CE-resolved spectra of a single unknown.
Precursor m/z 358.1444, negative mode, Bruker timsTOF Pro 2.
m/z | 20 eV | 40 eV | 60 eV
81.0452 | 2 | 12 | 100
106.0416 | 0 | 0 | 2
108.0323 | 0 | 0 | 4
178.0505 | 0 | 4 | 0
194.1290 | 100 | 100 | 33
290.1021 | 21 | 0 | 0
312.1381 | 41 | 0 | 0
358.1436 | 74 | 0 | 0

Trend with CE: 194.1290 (C10H16N3O-) dominant early, 81.0452 (C4H5N2-) dominant late.
ADDUCT	[M+HCOO]-
FORMULA	C14H23N3O3S
SMILES	C1CC(n2ncc(C(=O)NCC(C)(C)C)c2C)CS1(=O)=O
NAME	N-(2,2-dimethylpropyl)-1-(1,1-dioxo-1lambda6-thiolan-3-yl)-5-methyl-1H-pyrazole-4-carboxamide
